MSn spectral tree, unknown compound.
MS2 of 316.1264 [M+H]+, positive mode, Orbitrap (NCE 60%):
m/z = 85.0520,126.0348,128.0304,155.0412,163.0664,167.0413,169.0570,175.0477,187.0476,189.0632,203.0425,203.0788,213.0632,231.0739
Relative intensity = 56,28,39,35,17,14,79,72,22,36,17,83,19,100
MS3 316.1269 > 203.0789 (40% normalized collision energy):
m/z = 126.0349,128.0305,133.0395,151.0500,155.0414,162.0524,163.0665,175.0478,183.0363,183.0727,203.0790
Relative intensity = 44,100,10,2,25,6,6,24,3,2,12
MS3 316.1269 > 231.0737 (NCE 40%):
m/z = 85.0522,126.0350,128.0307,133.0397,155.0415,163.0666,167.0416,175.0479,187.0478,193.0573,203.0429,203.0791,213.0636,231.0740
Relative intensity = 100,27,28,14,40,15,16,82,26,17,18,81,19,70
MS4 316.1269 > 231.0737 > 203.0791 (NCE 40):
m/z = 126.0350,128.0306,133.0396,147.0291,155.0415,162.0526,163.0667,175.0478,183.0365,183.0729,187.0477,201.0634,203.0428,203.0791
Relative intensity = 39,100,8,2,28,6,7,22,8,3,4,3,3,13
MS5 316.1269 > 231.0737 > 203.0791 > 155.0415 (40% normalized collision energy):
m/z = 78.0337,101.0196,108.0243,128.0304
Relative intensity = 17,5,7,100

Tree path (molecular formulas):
C14H17F3N3O2+ -(C5H7NO2)-> C9H10F3N2+
C14H17F3N3O2+ -(C4H7NO)-> C10H10F3N2O+ -(CO)-> C9H10F3N2+ -(C2H5F)-> C7H5F2N2+
formula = C14H16F3N3O2
smiles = O=C(NC1CC1)C1CN(c2ncccc2C(F)(F)F)CCO1
